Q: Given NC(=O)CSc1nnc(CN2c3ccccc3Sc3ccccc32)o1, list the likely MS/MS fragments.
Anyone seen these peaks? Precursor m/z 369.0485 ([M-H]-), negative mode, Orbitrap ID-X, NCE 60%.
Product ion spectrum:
Tall, 30-100%: 41.998 / 56.980 / 57.975 / 128.999 / 130.007 | Medium, 5-30%: 198.037
